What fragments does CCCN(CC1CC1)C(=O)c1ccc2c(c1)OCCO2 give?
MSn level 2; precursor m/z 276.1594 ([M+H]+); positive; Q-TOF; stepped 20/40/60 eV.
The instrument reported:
'107.014' '0.30', '135.045' '0.22', '162.055' '0.05', '163.040' '1.00', '222.112' '0.06', '276.160' '0.68'
